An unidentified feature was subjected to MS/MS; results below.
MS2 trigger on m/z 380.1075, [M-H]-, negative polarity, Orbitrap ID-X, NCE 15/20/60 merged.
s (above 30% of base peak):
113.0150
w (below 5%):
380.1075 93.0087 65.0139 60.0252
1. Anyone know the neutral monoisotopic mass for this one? 381.1159
2. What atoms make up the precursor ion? C17H19FN3O4S-
3. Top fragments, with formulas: 65.0139 C3HN2-
4. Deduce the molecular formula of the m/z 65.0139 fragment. C3HN2-
5. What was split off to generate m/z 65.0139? C14H18FNO4S
6. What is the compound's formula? C17H20FN3O4S
7. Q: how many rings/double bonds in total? 9
8. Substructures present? methoxy; sulfonamide; benzene ring; pyrimidine; aryl fluoride
9. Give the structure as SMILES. COc1cccc(S(=O)(=O)NC2CCC(Oc3ncc(F)cn3)CC2)c1
